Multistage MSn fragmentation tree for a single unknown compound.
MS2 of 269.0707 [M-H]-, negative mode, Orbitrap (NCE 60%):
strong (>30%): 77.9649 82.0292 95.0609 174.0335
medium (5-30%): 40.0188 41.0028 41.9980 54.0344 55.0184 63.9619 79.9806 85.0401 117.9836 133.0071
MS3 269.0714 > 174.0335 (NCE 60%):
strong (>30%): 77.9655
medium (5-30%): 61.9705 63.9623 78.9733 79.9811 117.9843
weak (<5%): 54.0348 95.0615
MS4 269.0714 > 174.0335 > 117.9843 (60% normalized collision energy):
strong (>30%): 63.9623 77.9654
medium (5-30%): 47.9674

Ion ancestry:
C10H13N4O3S- -(C5H5NO)-> C5H8N3O2S-
FORMULA	C10H14N4O3S
SMILES	Cc1nn(C)cc1S(=O)(=O)NCc1ocnc1C
